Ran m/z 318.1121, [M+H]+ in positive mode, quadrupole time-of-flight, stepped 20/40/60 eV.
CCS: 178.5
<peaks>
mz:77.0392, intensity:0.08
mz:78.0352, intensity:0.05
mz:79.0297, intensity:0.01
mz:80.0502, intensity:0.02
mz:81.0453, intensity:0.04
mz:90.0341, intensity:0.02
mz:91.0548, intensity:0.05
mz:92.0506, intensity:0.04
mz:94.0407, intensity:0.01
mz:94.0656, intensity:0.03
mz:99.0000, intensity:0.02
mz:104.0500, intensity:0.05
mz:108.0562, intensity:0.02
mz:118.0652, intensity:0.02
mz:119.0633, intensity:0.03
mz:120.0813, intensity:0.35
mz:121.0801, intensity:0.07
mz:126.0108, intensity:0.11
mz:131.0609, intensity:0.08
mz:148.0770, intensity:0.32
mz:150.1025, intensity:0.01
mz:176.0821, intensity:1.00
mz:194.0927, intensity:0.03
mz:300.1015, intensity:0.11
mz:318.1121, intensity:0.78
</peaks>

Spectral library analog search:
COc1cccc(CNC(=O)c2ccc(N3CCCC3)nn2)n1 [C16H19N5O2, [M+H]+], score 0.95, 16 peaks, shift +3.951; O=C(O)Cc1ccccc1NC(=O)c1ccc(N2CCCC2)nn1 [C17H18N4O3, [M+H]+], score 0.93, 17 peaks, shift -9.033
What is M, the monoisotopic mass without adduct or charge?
317.1043
Empirical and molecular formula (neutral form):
C15H16ClN5O
Which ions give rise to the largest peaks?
300.1015 C15H15ClN5+; 176.0821 C9H10N3O+; 131.0609 C8H7N2+; 126.0108 C6H5ClN+; 77.0392 C6H5+
What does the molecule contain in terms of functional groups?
amide; pyridine; pyrrolidine; aryl chloride
Elucidated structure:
O=C(NCc1ccc(Cl)cn1)c1ccc(N2CCCC2)nn1
Proposed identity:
N-[(5-chloropyridin-2-yl)methyl]-6-(pyrrolidin-1-yl)pyridazine-3-carboxamide
